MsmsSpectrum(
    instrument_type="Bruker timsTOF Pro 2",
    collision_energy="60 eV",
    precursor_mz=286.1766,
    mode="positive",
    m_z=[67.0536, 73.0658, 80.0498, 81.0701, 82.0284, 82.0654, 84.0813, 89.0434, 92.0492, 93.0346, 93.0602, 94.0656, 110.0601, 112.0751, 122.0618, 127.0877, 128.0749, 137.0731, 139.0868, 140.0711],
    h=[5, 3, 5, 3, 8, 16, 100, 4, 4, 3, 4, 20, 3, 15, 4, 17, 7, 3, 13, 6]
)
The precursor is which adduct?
[M+H]+
Predicted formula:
C13H23N3O4
Putative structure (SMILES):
O=C(NC(CC(C)C)C(=O)O)C1CCCN(C(N)=O)C1
